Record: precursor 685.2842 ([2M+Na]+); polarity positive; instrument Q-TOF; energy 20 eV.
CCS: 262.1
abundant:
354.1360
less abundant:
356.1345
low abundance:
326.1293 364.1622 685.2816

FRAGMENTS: 354.1360 C16H21N5NaOS+
FORMULA: C16H21N5OS
RDBE: 9
SMILES: n1nnc(SCC(=O)N2CCC(C)CC2)n1-c1cccc(C)c1
